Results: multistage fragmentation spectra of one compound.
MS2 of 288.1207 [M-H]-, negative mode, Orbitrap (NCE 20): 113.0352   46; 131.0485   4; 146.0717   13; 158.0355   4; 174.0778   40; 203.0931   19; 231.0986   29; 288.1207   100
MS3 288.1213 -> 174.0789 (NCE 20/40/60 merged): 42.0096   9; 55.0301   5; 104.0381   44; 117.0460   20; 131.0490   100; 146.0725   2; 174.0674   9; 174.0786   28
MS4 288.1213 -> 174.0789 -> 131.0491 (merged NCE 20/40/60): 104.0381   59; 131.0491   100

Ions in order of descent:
C12H14N7O2- -(C4H6N2O2)-> C8H8N5- -(CH3N2)-> C7H5N3-
Deduce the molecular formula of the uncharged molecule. C12H15N7O2
What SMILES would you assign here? Cn1nnnc1-c1cccc(NC(=O)CNC(=O)CN)c1
Known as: 2-amino-N-({[3-(1-methyl-1H-1,2,3,4-tetrazol-5-yl)phenyl]carbamoyl}methyl)acetamide
